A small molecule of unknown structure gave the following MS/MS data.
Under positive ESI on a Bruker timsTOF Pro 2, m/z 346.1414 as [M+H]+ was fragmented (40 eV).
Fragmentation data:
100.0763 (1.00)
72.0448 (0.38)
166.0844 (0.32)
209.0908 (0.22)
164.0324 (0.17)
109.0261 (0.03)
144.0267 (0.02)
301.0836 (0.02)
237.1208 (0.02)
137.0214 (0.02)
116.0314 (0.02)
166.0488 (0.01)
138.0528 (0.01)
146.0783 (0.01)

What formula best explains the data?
C12H22F3N3O3S
Inferred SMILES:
CCN(CC)C(=O)N1CC(C(F)(F)F)C(S(=O)(=O)N(C)C)C1
